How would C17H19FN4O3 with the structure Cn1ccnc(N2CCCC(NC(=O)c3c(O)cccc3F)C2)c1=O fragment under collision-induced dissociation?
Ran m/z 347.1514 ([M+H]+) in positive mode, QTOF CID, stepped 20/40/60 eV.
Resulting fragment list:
83.029 3; 83.060 3; 84.081 6; 109.040 3; 111.056 7; 126.067 5;
138.067 30; 139.020 22; 150.067 5; 151.087 4; 163.084 5; 164.083 40;
192.114 93; 209.140 16; 222.093 6; 347.153 100
